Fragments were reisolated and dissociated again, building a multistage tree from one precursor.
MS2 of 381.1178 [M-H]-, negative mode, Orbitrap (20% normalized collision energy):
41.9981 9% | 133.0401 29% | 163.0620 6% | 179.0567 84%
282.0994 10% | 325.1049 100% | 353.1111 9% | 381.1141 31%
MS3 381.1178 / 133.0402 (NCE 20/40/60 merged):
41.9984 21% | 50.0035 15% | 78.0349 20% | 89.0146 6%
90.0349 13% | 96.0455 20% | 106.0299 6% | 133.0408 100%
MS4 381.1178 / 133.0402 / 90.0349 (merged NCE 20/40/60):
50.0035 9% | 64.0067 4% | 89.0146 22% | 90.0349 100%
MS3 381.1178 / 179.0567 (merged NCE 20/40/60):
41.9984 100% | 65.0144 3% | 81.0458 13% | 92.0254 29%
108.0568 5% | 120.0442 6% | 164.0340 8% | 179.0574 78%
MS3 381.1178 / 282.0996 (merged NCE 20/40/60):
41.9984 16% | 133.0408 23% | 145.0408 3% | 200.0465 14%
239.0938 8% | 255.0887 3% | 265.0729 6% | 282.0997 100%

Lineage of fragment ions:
C15H13N10O3-, minus C8H8N8O2 gives C7H5N2O-, minus CHNO gives C6H4N-
C15H13N10O3-, minus C8H6N6O gives C7H7N4O2-
C15H13N10O3-, minus CHN5O gives C14H12N5O2-
FORMULA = C15H14N10O3
SMILES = Cn1ccnc1C1(CNC(=O)c2ccc(-c3nn[nH]n3)cn2)NC(=O)NC1=O
